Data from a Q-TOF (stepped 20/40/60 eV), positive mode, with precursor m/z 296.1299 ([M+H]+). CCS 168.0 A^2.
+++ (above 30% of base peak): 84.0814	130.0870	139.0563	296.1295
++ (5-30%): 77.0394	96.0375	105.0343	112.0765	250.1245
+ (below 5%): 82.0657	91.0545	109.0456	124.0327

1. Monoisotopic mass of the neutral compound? 295.1220
2. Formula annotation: C15H18FNO4
3. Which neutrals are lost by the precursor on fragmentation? CH2O2 (formic acid (or H2O + CO)) to 250.1245
4. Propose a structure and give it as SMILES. COc1ccc(CC(=O)N2CCC(C)(C(=O)O)C2)cc1F
